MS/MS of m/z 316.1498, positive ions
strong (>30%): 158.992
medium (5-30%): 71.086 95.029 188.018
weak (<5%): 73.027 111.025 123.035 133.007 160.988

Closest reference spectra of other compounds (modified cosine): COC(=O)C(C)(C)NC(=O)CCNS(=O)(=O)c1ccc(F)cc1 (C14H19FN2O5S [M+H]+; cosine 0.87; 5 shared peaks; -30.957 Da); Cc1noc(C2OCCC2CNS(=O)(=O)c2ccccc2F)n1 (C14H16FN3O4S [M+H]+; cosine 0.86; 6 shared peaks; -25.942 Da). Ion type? [M+NH4]+. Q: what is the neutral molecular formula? C14H19FN2O2S. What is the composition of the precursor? C14H23FN3O2S+. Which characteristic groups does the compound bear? nitrile, sulfonamide, benzene ring, aryl fluoride. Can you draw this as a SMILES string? c1(S(=O)(=O)N(CCC#N)CC(C)(C)C)ccccc1F. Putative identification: N-(2-cyanoethyl)-N-(2,2-dimethylpropyl)-2-fluorobenzene-1-sulfonamide. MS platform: Bruker timsTOF Pro 2. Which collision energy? 40 eV. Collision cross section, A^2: 170.5.
